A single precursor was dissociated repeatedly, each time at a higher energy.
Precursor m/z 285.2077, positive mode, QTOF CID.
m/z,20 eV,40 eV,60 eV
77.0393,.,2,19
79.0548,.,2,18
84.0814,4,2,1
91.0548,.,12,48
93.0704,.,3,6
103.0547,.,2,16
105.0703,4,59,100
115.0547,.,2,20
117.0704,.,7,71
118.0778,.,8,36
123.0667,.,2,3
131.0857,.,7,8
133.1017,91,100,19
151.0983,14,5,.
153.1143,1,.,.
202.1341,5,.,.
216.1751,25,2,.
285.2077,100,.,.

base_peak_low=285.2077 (C17H25N4+); base_peak_high=105.0703 (C8H9+)
{"adduct": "[M+H]+", "fragments": "216.1751 C15H22N+, 151.0983 C7H11N4+, 133.1017 C10H13+, 118.0778 C9H10+, 117.0704 C9H9+, 115.0547 C9H7+, 105.0703 C8H9+, 103.0547 C8H7+", "formula": "C17H24N4", "smiles": "CC(C)c1ccc(CN2CCCCC2c2nc[nH]n2)cc1"}
